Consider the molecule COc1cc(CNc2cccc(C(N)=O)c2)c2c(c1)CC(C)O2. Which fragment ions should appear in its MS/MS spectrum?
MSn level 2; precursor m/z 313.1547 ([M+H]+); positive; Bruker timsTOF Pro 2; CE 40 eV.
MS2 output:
Mass: 149.071 131.061 106.066 177.092 149.097 132.045 236.107 264.101 247.087 119.086 281.106 240.065
intensity: 100 35 28 25 17 15 14 14 12 11 10 8
Ion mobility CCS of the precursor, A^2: 172.2
